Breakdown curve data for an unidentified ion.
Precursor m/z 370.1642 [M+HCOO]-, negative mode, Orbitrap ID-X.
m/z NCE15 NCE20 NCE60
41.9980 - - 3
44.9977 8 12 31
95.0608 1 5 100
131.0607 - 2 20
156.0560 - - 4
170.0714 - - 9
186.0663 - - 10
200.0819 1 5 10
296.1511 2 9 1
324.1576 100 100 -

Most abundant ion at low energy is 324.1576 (C16H18N7O-); at high energy it is 95.0608 (C5H7N2-).
fragments	324.1576 C16H18N7O-, 95.0608 C5H7N2-
formula	C16H19N7O
smiles	n1c(C)cc(C)n1CCNC(=O)c1ccc(C)c(-n2cnnn2)c1
name	EiM08-40251
